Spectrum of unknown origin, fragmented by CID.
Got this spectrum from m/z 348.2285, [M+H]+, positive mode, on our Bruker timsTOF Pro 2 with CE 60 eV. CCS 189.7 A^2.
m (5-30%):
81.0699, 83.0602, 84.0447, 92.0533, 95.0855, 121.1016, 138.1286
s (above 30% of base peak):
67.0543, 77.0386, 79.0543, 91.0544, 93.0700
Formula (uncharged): C19H29N3O3
SMILES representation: C12(CCCCC1)C(NC(=O)CCc1nc(C3CC3)no1)CC2OCC
